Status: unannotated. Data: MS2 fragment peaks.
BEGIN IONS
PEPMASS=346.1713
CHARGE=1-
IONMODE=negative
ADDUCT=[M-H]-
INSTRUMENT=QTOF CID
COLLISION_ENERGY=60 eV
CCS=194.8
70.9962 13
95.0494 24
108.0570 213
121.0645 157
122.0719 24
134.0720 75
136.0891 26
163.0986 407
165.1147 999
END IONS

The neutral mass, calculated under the [M-H]- assumption, is 346.1713 + 1.0073 = 347.1786 Da.
Considering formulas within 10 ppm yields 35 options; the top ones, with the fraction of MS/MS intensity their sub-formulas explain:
C17H25N5OS +1.7 ppm, 100%
C14H23F2N5O3 +4.8 ppm, 100%
C16H29NO5S +5.6 ppm, 100%
C14H29N5OS2 -8.0 ppm, 100%
Fragments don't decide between C17H25N5OS and C14H23F2N5O3 here. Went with C17H25N5OS (+1.7 ppm, RDBE 8).
What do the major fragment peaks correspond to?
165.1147 C8H13N4-, loss of C9H11NOS
163.0986 C8H11N4-, loss of C9H13NOS
134.0720 C7H8N3-, loss of C10H16N2OS
108.0570 C5H6N3-, loss of C12H18N2OS
Structural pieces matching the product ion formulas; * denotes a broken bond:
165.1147 *N1CCC(c2n[nH]c(C)n2)CC1
163.0986 *N1CCC(c2n[nH]c(C)n2)CC1
It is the C17H25N5OS compound drawn as Cc1nc(C2CCN(C(=O)Cc3csc(C(C)(C)C)n3)CC2)n[nH]1.
